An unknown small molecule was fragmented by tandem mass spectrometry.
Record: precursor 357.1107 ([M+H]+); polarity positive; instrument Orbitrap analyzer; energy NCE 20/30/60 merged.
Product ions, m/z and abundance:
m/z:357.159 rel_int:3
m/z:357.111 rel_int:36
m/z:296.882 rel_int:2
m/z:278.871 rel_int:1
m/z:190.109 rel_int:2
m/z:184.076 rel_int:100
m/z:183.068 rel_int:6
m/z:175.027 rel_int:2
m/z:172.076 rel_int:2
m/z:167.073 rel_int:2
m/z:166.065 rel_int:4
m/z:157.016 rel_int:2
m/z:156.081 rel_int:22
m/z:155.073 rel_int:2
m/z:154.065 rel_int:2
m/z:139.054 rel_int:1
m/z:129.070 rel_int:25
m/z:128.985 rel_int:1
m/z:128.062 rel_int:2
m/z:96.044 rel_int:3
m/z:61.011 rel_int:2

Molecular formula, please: C18H17ClN4O2. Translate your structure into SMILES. CCn1cc(Cl)c(C(=O)NCc2cccnc2Oc2ccccc2)n1. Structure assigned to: 4-CHLORO-1-ETHYL-N-[(2-PHENOXYPYRIDIN-3-YL)METHYL]-1H-PYRAZOLE-3-CARBOXAMIDE.
